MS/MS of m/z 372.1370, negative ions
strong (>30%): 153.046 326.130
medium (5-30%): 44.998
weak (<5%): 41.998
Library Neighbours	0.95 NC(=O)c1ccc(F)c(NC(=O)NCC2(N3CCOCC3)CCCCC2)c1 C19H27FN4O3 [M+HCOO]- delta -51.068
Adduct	[M+HCOO]-
Formula	C18H18FN3O2
Fragments	326.130 C18H17FN3O2-; 41.998 CNO-
Neutral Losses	CH2O2 (formic acid from the adduct) to 326.130
Smiles	C(N)(=O)c1cc(NC(=O)NC2(Cc3ccccc3)CC2)ccc1F
Instrument	Orbitrap ID-X
Collision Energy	20% (normalized)
